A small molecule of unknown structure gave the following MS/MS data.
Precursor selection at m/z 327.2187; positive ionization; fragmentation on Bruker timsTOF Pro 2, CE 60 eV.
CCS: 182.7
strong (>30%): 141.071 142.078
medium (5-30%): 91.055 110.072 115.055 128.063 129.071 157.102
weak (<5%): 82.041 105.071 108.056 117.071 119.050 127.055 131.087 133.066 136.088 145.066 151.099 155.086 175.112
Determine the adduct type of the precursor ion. [M+H]+. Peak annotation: 142.078 C11H10+, 141.071 C11H9+, 110.072 C5H8N3+. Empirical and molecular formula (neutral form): C19H26N4O. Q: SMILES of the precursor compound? CC(NC(=O)c1ccccc1CC(C)(C)C)c1nnc2n1CCC2. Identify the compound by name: 2-(2,2-dimethylpropyl)-N-(1-{5H,6H,7H-pyrrolo[2,1-c][1,2,4]triazol-3-yl}ethyl)benzamide.
